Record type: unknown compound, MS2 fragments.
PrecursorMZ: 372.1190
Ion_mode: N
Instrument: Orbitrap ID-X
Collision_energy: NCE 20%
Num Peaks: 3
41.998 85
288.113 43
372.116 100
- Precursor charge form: [M-H]-
- Give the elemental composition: C19H20FN3O2S
- Molecular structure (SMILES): O=C(NC1CC2CC1N(C(=O)NCc1cccc(F)c1)C2)c1cccs1
- Identify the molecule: N-[(3-FLUOROPHENYL)METHYL]-6-(THIOPHENE-2-AMIDO)-2-AZABICYCLO[2.2.1]HEPTANE-2-CARBOXAMIDE
